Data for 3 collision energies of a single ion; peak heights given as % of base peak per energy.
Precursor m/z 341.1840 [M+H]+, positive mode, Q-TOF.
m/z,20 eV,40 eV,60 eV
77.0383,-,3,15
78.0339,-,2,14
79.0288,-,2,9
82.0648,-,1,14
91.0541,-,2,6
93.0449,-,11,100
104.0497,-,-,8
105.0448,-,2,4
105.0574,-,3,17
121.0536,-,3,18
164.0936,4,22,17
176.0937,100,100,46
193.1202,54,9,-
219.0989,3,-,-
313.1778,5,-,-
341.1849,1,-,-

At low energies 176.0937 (C8H10N5+) dominates the spectrum; 93.0449 (C5H5N2+) does so at high energies.
Q: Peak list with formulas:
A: 193.1202 C8H13N6+; 176.0937 C8H10N5+; 164.0936 C7H10N5+; 105.0574 C7H7N+; 93.0449 C5H5N2+; 82.0648 C5H8N+; 78.0339 C5H4N+; 77.0383 C6H5+
Q: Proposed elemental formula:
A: C16H20N8O
Q: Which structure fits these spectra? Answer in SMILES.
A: C#CCCC1(CCC(=O)NCc2nnc3ccc(N(C)C)nn23)N=N1
